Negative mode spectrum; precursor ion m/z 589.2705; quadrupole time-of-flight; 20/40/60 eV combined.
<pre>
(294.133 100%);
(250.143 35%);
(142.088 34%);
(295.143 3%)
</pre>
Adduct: [2M-H]-
Formula: C13H20F3NO3
Fragments: 294.133 C13H19F3NO3-; 250.143 C12H19F3NO-; 142.088 C7H12NO2-
Smiles: CC1C(C(=O)O)CCCN1C(=O)CC(C)(C)C(F)(F)F
